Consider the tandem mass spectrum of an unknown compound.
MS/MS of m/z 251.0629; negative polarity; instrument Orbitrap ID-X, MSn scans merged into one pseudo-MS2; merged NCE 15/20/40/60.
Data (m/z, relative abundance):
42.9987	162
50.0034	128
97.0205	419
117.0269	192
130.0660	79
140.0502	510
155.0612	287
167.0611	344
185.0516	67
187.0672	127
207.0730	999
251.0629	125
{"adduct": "[M-H]-", "formula": "C12H10F2N2O2", "smiles": "Cc1ccccc1-n1ncc(C(=O)O)c1C(F)F", "name": "5-(difluoromethyl)-1-(2-methylphenyl)-1H-pyrazole-4-carboxylic acid"}
